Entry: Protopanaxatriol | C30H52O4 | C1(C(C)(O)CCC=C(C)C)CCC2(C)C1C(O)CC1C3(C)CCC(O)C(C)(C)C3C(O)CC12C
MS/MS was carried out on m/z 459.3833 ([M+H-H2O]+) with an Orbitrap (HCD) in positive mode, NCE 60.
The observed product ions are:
high (above 30% of base peak) | 69.0697 / 81.0697 / 93.0696 / 95.0853 / 105.0698 / 107.0853 / 109.1010 / 119.0854 / 121.1010 / 123.1167 / 133.1011 / 135.1167 / 145.1011 / 147.1170 / 161.1325
mid (5-30%) | 55.0542 / 67.0540 / 79.0541 / 159.1167 / 187.1481
